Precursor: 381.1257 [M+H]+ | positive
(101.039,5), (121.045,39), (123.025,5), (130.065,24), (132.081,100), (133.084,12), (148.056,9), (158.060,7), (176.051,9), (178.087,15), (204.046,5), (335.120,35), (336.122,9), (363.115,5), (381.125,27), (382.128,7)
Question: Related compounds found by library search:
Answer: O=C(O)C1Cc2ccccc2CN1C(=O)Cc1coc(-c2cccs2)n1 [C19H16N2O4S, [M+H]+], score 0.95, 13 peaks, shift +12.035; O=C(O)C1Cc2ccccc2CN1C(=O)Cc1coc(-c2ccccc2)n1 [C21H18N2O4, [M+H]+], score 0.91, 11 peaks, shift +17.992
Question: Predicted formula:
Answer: C21H17FN2O4
Question: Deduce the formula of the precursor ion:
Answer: C21H18FN2O4+
Question: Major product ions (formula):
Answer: 335.120 C20H16FN2O2+; 178.087 C10H12NO2+; 176.051 C10H7FNO+; 158.060 C10H8NO+; 148.056 C9H7FN+; 132.081 C9H10N+; 130.065 C9H8N+; 101.039 C8H5+
Question: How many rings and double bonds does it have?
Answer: 14
Question: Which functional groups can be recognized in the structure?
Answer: carboxylic acid; amide; benzene ring; aryl fluoride
Question: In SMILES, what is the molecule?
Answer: O=C(O)C1Cc2ccccc2CN1C(=O)Cc1coc(-c2ccc(F)cc2)n1
Question: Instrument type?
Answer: Bruker timsTOF Pro 2
Question: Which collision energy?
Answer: 20/40/60 eV combined
Question: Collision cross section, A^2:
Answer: 184.0
